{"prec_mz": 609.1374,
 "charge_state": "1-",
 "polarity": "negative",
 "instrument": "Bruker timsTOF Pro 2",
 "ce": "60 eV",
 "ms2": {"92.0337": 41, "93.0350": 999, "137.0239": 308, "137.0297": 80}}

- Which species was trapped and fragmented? [2M-H]-
- So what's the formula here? C15H15NO4S
- Best-matching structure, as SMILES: Cc1cscc1C(=O)NCCOc1ccc(C(=O)O)cc1
